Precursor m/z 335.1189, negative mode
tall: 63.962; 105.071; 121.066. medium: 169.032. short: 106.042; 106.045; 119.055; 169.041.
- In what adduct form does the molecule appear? [M-H]-
- Formulas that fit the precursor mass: C15H20N4O3S (+1.7 ppm), C10H21ClN8OS (+4.2 ppm), C17H21ClN2O3 (+6.3 ppm); 66 CHNOPSFCl formulas within 10 ppm
- So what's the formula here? C15H20N4O3S
- What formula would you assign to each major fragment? 169.032 C8H9O2S-; 105.071 C8H9-; 63.962 O2S-
- What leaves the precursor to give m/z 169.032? C7H10N4O
- Which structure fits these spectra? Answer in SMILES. CCc1cccc(S(=O)(=O)Nc2c(C(C)C)n[nH]c2C(N)=O)c1
- What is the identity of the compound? 4-(3-ethylbenzenesulfonamido)-3-(propan-2-yl)-1H-pyrazole-5-carboxamide
- Instrument: Bruker timsTOF Pro 2
- Collision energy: 60 eV
- CCS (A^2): 174.7
